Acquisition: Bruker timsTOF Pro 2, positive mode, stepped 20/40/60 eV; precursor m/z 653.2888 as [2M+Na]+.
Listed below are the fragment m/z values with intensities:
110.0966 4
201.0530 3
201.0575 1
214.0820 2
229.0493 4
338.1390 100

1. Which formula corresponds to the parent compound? C16H18FN5O
2. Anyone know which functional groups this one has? amide; tertiary amine; pyridine; pyrrolidine; pyrazole; aryl fluoride
3. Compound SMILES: O=C(Nc1ccn(-c2ccc(F)cn2)n1)C12CCCN1CCC2
4. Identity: N-[1-(5-fluoropyridin-2-yl)-1H-pyrazol-3-yl]-hexahydro-1H-pyrrolizine-7a-carboxamide
